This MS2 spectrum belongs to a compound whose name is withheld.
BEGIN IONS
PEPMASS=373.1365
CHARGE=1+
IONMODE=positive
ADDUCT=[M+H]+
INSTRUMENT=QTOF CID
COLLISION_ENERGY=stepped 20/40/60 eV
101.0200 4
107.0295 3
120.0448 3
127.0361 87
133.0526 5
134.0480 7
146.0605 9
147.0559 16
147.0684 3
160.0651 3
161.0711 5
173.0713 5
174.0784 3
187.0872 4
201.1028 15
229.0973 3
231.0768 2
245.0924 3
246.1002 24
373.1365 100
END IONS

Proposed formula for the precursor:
C20H19F2N2O3+
Assign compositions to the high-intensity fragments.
246.1002 C13H14N2O3+, 161.0711 C9H9N2O+, 146.0605 C9H8NO+, 134.0480 C7H6N2O+, 127.0361 C7H5F2+
Deduce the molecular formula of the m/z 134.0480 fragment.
C7H6N2O+
Which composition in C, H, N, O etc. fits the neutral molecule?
C20H18F2N2O3
RDB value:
12
What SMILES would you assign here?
O=C(OCc1cccc(F)c1F)C1CCN(c2nc3ccccc3o2)CC1
